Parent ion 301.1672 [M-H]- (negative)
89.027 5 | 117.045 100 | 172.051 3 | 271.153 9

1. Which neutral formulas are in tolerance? C16H22N4O2 (+0.7 ppm), C9H22N10S (-1.6 ppm), C16H30OS2 (+2.2 ppm), C16H27FO2S (+9.6 ppm); 17 CHNOPSFCl formulas within 10 ppm
2. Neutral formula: C16H22N4O2
3. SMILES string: NC1CCCCC1CNC(=O)c1cccc2[nH]c(CO)nc12
4. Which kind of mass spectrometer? Bruker timsTOF Pro 2
5. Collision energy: 60 eV
6. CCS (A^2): 178.4
